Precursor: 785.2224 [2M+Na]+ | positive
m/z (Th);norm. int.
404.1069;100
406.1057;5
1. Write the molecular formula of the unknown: C17H20FN3O4S
2. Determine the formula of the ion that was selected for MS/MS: C34H40F2N6NaO8S2+
3. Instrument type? Bruker timsTOF Pro 2
4. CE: 40 eV
5. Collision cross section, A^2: 259.3
